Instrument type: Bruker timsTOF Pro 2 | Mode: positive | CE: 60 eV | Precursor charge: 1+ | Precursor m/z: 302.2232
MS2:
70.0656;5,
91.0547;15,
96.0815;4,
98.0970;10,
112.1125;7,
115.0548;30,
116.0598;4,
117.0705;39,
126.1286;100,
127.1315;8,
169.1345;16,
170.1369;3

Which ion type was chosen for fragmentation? [M+H]+. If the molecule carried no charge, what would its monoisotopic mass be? 301.2154. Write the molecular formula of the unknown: C18H27N3O. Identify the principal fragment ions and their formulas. 169.1345 C9H17N2O+; 126.1286 C8H16N+; 117.0705 C9H9+; 115.0548 C9H7+; 112.1125 C7H14N+; 98.0970 C6H12N+; 91.0547 C7H7+; 70.0656 C4H8N+. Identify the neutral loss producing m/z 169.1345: C9H11N. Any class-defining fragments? 91.0547 = benzyl/tropylium. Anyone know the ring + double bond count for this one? 7. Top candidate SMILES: CN1CCC(CCNC(=O)NC2Cc3ccccc3C2)CC1. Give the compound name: 3-(2,3-dihydro-1H-inden-2-yl)-1-[2-(1-methylpiperidin-4-yl)ethyl]urea.
